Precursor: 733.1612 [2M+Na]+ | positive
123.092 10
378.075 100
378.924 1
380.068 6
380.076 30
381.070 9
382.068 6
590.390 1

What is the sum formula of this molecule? C16H19Cl2N3O2
Precursor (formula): C32H38Cl4N6NaO4+
What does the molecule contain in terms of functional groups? amide; lactam; primary amine; benzene ring; piperidine; aryl chloride
Predicted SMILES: NC1CCCN(C(=O)C2CCN(c3cc(Cl)ccc3Cl)C2=O)C1
MS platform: Bruker timsTOF Pro 2
Which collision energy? 60 eV
Collision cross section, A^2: 250.0
